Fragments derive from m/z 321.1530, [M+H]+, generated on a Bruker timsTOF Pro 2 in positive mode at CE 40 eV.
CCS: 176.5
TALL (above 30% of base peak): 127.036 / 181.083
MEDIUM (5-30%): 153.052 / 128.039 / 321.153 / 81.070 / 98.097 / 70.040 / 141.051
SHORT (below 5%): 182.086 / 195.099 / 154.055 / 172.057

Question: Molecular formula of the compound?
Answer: C16H18F2N4O
Question: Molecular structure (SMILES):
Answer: O=C(Cn1cncn1)NCC1(c2c(F)cccc2F)CCCC1
